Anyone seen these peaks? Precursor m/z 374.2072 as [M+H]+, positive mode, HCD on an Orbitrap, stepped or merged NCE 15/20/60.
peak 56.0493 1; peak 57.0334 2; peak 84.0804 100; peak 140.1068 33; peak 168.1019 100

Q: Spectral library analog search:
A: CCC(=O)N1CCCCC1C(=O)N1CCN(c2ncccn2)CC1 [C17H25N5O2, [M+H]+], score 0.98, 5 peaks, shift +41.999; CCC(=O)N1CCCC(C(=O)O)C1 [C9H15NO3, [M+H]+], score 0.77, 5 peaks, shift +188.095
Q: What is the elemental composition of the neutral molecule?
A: C20H27N3O4
Q: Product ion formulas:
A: 168.1019 C9H14NO2+; 140.1068 C8H14NO+; 84.0804 C5H10N+
Q: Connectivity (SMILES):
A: CCC(=O)N1CCCCC1C(=O)NC1CC(=O)N(c2cccc(OC)c2)C1
